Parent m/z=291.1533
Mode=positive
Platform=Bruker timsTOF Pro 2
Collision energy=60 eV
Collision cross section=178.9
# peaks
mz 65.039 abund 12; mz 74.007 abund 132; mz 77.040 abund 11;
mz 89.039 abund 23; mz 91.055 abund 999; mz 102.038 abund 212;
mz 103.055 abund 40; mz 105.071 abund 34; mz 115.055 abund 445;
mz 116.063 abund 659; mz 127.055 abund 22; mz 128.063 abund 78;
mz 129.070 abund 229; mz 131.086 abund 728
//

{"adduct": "[M+H]+", "neutral_mass": "290.1453", "fragments": "131.086 C10H11+; 129.070 C10H9+; 128.063 C10H8+; 116.063 C9H8+; 115.055 C9H7+; 102.038 C4H8NS+; 91.055 C7H7+; 74.007 C2H4NS+", "diagnostic_ions": "91.055 = benzyl/tropylium", "formula": "C16H22N2OS", "name": "N-(4-methyl-2,3-dihydro-1H-inden-1-yl)-2-(thiomorpholin-3-yl)acetamide", "smiles": "Cc1cccc2c1CCC2NC(=O)CC1CSCCN1"}
